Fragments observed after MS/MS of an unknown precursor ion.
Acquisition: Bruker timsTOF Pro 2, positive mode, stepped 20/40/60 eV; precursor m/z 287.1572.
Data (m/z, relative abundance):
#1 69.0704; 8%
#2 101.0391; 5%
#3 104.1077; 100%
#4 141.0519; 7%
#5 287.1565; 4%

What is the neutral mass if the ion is [M+H]+? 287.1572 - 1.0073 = 286.1499 Da.
Of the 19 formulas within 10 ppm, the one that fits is C14H20F2N2O2 (+2.2 ppm, RDBE 5).
Fragment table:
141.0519 C8H7F2+, loss of C6H14N2O2
104.1077 C5H14NO+, loss of C9H7F2NO
101.0391 C8H5+, loss of C6H16F2N2O2
69.0704 C5H9+, loss of C9H12F2N2O2
ID: CC(C)C(CO)NC(=O)NCCc1cccc(F)c1F  FORMULA: C14H20F2N2O2
